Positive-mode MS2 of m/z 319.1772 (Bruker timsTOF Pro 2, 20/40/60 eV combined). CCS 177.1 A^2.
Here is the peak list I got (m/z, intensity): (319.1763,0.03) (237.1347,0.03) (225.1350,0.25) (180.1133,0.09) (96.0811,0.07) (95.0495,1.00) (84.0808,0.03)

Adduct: [M+H]+
Neutral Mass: 318.1692
Precursor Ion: C16H23N4O3+
Fragments: 225.1350 C10H17N4O2+, 180.1133 C9H14N3O+, 96.0811 C6H10N+, 95.0495 C6H7O+, 84.0808 C5H10N+
Formula: C16H22N4O3
Rdbe: 8
Groups: lactam, secondary amine, furan
Smiles: Cc1noc(CN2CCCCC(NCc3ccoc3C)C2=O)n1
